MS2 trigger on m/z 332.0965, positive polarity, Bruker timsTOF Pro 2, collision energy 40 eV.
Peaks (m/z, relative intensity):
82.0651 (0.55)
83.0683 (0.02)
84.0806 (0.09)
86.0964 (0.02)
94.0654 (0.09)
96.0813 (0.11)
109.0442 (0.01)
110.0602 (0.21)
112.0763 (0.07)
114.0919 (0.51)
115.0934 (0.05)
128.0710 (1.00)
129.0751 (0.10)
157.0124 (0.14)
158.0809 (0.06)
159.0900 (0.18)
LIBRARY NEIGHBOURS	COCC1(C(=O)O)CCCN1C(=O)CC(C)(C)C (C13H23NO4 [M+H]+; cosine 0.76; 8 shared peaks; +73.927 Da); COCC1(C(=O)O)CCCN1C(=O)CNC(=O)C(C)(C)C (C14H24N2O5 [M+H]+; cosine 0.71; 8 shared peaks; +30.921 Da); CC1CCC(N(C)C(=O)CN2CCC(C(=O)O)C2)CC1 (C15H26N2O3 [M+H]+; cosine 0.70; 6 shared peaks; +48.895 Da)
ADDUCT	[M+H]+
NEUTRAL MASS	331.0890
CANDIDATE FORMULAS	C14H18FNO5S (+0.8 ppm), C9H14ClN9O3 (-4.8 ppm), C14H15F2NO6 (+7.5 ppm), C11H22FNO5S2 (-9.4 ppm); 62 CHNOPSFCl formulas within 10 ppm
FORMULA	C14H18FNO5S
GROUPS	carboxylic acid; sulfonamide; benzene ring; morpholine; aryl fluoride
SMILES	C1N(S(=O)(=O)c2ccc(C)c(F)c2)C(C(=O)O)COC1(C)C
